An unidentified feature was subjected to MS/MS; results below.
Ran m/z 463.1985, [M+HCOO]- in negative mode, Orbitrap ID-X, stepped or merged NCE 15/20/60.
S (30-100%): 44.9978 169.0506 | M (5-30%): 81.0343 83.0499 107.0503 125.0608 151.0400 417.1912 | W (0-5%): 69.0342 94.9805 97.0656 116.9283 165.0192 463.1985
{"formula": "C23H30O7", "groups": "ester, lactone, ketone, alcohol", "smiles": "CC(O)C(=O)C=CC=CC(=O)OC1C=C2COC(=O)C2(O)C2(C)CCCC(C)(C)C12", "name": "(E,E)-6-carbonyl-7-hydroxy-2,4-octadienoic acid 6-strobilactone-B ester"}
